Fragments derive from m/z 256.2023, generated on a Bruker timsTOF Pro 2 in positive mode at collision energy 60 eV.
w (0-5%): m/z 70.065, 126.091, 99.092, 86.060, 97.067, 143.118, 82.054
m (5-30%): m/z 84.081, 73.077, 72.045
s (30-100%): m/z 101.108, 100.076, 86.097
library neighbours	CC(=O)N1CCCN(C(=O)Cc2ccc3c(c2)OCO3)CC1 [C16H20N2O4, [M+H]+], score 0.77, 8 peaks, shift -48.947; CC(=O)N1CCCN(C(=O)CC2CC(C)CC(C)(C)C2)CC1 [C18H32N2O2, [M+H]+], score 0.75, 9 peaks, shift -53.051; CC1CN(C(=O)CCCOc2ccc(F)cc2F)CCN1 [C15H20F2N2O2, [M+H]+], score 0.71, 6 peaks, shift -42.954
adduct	[M+H]+
neutral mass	255.1947
formula	C13H25N3O2
fragments	101.108 C5H13N2+; 100.076 C5H10NO+; 86.097 C5H12N+
diagnostic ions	86.097 = leucine/isoleucine immonium
smiles	CC(=O)N1CCCN(C(=O)C(N)CC(C)C)CC1
